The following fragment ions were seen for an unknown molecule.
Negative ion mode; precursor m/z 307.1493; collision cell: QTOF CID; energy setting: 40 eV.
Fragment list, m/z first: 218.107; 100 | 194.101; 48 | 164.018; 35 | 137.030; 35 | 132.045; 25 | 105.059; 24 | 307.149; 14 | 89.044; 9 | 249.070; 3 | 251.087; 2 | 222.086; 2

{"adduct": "[M-H]-", "neutral_mass": "308.1558", "precursor_ion": "C16H23N2O2S-", "fragments": "218.107 C12H14N2O2-, 194.101 C11H16NS-, 164.018 C8H6NOS-, 137.030 C7H7NS-, 132.045 C8H6NO-", "formula": "C16H24N2O2S", "rdbe": "6", "groups": "amide; secondary amine; thioether; benzene ring; morpholine", "smiles": "CC(C)(C)SCc1cccc(NC(=O)C2COCCN2)c1"}
